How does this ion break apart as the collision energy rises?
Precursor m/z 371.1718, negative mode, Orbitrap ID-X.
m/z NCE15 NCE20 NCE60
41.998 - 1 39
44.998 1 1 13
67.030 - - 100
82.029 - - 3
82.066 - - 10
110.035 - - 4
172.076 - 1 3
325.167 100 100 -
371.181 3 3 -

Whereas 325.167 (C18H21N4O2-) is the most intense fragment under gentle conditions, 67.030 (C3H3N2-) prevails under harsh ones.
{"adduct": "[M+HCOO]-", "formula": "C18H22N4O2", "smiles": "CC(C)n1nccc1C(=O)NC1CCC(=O)NC1c1ccccc1"}
